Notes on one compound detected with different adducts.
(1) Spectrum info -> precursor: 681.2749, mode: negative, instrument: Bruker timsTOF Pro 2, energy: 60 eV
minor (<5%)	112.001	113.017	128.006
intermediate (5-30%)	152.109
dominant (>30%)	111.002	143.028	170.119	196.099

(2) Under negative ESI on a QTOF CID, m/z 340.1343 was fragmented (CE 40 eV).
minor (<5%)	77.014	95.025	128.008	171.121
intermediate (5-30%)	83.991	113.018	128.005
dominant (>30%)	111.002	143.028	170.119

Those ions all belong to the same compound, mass 341.1411 from 681.2749 as [2M-H]-, 341.1416 from 340.1343 as [M-H]-.
Formula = C15H23N3O4S
Fragments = from the [2M-H]- precursor, 196.099 C10H14NO3-; 170.119 C9H16NO2-; 152.109 C9H14NO-; 143.028 C5H7N2OS-; 111.002 C4H3N2S-
Smiles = COCc1csc(NC(=O)NC(C)C2CC(C(=O)O)C2(C)C)n1
